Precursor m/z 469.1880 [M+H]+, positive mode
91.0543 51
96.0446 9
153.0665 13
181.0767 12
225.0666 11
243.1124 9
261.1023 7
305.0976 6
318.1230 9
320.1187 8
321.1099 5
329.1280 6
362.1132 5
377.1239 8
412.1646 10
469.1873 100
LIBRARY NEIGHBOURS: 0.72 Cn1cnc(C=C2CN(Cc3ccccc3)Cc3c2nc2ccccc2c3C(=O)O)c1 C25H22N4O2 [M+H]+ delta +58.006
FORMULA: C27H24N4O4
FRAGMENTS: 225.0666 C13H9N2O2+; 181.0767 C12H9N2+; 91.0543 C7H7+
DIAGNOSTIC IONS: 91.0543 = benzyl/tropylium
SMILES: Cn1cc(C=C2CN(Cc3ccccc3)Cc3c2nc2ccccc2c3C(=O)O)c(=O)n(C)c1=O
INSTRUMENT: Bruker timsTOF Pro 2
COLLISION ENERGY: stepped 20/40/60 eV
CCS: 214.7
